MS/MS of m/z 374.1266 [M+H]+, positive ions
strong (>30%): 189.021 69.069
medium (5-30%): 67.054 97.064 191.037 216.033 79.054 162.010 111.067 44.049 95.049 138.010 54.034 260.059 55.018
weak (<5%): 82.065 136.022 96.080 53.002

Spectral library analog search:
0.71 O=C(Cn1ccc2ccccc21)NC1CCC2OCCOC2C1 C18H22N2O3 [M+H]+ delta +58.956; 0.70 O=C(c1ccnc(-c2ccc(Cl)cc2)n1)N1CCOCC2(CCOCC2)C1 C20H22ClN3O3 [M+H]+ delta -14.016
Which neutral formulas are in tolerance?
C19H20ClN3O3 (0.0 ppm), C10H21F5N3O4P (+0.9 ppm), C14H29Cl2N3S2 (+3.6 ppm); 51 CHNOPSFCl formulas within 5 ppm
Best-fit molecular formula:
C19H20ClN3O3
Fragmentation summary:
189.021 C10H6ClN2+, 69.069 C5H9+, 67.054 C5H7+
Structure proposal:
O1CCC2(CC1)CN(C(=O)c1ccnc(-c3ccc(Cl)cc3)n1)CCO2
MS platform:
Orbitrap ID-X
Collision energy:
60% (normalized)
